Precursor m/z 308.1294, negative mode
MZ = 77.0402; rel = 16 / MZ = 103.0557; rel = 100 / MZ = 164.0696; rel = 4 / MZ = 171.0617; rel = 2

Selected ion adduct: [M-H]-. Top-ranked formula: C19H19NO3. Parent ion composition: C19H18NO3-. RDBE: 11. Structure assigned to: 3-[(2,3-dihydro-1H-inden-1-yl)formamido]-3-phenylpropanoic acid. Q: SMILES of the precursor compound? O=C(O)CC(NC(=O)C1CCc2ccccc21)c1ccccc1. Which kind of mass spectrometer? Bruker timsTOF Pro 2. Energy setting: 60 eV. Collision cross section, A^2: 188.0.
